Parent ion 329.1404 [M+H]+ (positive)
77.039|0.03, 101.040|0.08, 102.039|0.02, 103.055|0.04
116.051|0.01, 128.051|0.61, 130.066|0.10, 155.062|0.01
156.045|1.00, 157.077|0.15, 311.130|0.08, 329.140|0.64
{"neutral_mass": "328.1324", "formula": "C20H16N4O", "fragments": "311.130 C20H15N4+; 157.077 C10H9N2+; 156.045 C10H6NO+; 130.066 C9H8N+; 128.051 C9H6N+", "neutral_losses": "H2O (water) to 311.130", "rdbe": "15", "smiles": "O=C(NCc1ccccc1-n1ccnc1)c1cccc2cccnc12", "instrument": "Bruker timsTOF Pro 2", "collision_energy": "stepped 20/40/60 eV", "ccs": "179.2"}
